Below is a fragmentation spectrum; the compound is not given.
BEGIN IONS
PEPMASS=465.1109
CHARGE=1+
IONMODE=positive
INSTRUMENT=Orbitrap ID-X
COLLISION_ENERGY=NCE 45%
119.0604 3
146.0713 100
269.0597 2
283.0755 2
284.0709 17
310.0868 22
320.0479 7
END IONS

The [M+H]+ assignment implies a neutral mass of 465.1109 - 1.0073 = 464.1036 Da.
Searched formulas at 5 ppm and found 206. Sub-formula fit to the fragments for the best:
C16H24N4O8S2 +0.1 ppm, 100%
C16H16N8O9 -0.9 ppm, 100%
C22H18Cl2N8 +1.0 ppm, 100%
While C22H18Cl2N8 and C16H16N8O9 explain an equal share of the peaks, the assignment goes to C22H18Cl2N8 (+1.0 ppm, RDBE 17).
Fragments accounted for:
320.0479 C14H12Cl2N5+, loss of C8H7N3
146.0713 C8H8N3+, loss of C14H11Cl2N5
119.0604 C7H7N2+, loss of C15H12Cl2N6
Substructures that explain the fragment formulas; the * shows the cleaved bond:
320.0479 *Nc1ncc(-c2ncc(C)[nH]2)c(-c2ccc(Cl)cc2Cl)n1
146.0713 *CCNc1ccc(C#N)cn1
119.0604 *CCNc1ccc(*)cn1
Structural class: Pyrimidines and pyrimidine derivatives
The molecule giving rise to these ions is Cc1cnc(-c2cnc(NCCNc3ccc(C#N)cn3)nc2-c2ccc(Cl)cc2Cl)[nH]1 (C22H18Cl2N8).
